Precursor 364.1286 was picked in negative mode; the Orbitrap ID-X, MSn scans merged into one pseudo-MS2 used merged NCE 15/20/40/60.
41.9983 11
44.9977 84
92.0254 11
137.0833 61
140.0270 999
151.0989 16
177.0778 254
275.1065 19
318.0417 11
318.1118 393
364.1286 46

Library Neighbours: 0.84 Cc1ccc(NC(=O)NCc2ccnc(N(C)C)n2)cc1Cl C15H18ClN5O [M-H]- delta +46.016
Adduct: [M+Cl]-
Neutral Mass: 329.1603
Candidate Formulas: C10H19F4N7O (+1.5 ppm), C17H22F3NO2 (-3.2 ppm), C8H24FN9S2 (+3.6 ppm); 21 CHNOPSFCl formulas within 5 ppm
Formula: C17H22F3NO2
Precursor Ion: C17H22ClF3NO2-
Fragments: 177.0778 C8H10F3N-
Groups: amide; alcohol; benzene ring; trifluoromethyl
Smiles: O=C(CC1CCCCC1)NCC(O)c1ccc(C(F)(F)F)cc1
